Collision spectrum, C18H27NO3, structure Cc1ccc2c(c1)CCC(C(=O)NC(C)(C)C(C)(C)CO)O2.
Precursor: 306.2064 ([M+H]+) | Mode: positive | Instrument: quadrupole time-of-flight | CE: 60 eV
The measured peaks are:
147.081 ... 468, 132.057 ... 162, 129.070 ... 74, 119.086 ... 1000, 117.070 ... 279, 104.062 ... 61, 103.054 ... 98, 91.055 ... 510
CCS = 175.8
